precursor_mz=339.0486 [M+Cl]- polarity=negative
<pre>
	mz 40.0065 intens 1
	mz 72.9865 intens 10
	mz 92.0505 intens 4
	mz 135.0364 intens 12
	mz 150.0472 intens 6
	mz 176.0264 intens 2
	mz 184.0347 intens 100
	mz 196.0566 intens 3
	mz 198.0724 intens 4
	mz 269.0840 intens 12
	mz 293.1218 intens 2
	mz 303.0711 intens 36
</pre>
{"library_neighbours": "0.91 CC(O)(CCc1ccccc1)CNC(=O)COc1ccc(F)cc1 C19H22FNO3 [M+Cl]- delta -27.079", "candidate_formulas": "C14H13FN4OS (-0.7 ppm), C10H22Cl2N2O2S (+4.3 ppm), C11H19F3O2S2 (+4.4 ppm); 30 CHNOPSFCl formulas within 5 ppm", "formula": "C14H13FN4OS", "fragments": "303.0711 C14H12FN4OS-, 184.0347 C7H7FN3S-, 92.0505 C6H6N-, 72.9865 CHN2S-", "smiles": "O=C(NNC(=S)Nc1ccc(F)cc1)Nc1ccccc1", "name": "2-{[(4-fluorophenyl)amino]carbonothioyl}-N-phenylhydrazinecarboxamide", "instrument": "Orbitrap ID-X, MSn scans merged into one pseudo-MS2", "collision_energy": "NCE 15/20/40/60 merged"}
